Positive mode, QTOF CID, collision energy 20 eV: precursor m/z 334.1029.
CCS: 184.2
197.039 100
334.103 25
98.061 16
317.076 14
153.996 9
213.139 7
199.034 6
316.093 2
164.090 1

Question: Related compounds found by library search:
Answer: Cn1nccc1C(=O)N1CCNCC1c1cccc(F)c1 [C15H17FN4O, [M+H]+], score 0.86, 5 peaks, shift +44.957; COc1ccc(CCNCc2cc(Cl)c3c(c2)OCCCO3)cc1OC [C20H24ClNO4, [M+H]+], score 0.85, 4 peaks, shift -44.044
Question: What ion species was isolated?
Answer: [M+H]+
Question: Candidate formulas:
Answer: C10H24ClN3O3S2 (+2.6 ppm), C16H16FN3O2S (+2.7 ppm), C12H16FN3O7 (-4.8 ppm); 73 CHNOPSFCl formulas within 10 ppm
Question: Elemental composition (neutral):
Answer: C16H16FN3O2S
Question: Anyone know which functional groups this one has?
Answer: amide; secondary amine; benzene ring; piperazine; thiophene; aryl fluoride
Question: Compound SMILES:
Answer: NC(=O)c1ccc(C(=O)N2CCNCC2c2cccc(F)c2)s1
